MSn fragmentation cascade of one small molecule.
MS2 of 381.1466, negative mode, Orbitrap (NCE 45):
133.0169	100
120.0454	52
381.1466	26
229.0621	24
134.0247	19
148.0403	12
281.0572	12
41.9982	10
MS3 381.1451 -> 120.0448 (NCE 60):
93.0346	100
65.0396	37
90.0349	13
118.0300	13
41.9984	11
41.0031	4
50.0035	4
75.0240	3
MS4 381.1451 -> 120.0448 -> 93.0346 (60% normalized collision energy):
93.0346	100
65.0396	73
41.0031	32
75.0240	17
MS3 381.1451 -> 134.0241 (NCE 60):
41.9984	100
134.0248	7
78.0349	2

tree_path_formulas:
C21H21N2O5- -(C14H15NO4)-> C7H6NO- -(CHN)-> C6H5O-
C21H21N2O5- -(C14H17NO3)-> C7H4NO2-
Adduct	[M-H]-
Formula	C21H22N2O5
Smiles	COc1ccccc1CN(CC1CCCO1)C(=O)c1cccc2[nH]c(=O)oc12
